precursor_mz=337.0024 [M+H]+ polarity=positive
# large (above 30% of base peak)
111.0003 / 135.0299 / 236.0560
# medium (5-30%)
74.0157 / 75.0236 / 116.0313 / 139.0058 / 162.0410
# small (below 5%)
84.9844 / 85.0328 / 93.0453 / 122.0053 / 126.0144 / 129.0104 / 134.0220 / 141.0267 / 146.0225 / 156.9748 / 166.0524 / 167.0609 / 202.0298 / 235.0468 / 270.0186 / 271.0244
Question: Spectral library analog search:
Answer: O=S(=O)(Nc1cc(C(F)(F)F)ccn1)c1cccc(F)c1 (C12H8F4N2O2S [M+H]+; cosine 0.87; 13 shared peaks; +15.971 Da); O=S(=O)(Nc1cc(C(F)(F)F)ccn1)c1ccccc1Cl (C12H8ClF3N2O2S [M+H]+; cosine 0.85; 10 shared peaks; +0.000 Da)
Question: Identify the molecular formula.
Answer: C12H8ClF3N2O2S
Question: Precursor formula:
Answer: C12H9ClF3N2O2S+
Question: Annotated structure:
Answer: O=S(=O)(Nc1cc(C(F)(F)F)ccn1)c1ccc(Cl)cc1
Question: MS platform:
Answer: Bruker timsTOF Pro 2
Question: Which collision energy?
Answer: 60 eV
Question: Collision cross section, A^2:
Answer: 167.9
